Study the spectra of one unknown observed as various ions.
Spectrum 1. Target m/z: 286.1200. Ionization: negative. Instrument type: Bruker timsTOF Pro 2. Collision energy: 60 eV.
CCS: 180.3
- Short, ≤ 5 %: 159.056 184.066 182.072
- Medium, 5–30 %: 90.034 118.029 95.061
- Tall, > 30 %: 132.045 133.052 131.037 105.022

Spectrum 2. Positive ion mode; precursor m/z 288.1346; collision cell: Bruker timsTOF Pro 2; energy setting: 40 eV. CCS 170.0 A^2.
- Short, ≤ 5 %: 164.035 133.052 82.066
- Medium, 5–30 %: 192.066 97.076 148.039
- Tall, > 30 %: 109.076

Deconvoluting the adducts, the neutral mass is 287.1273 from 286.1200 as [M-H]-; 287.1273 from 288.1346 as [M+H]+.
1. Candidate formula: C15H17N3O3
2. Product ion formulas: from the [M-H]- precursor, 133.052 C8H7NO-, 132.045 C8H6NO-, 131.037 C8H5NO-, 105.022 C6H3NO-, 90.034 C6H4N-
3. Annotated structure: Cc1cc(CN2CCOc3c(C(=O)O)cccc32)n(C)n1
4. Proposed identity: 4-[(1,3-dimethyl-1H-pyrazol-5-yl)methyl]-3,4-dihydro-2H-1,4-benzoxazine-8-carboxylic acid
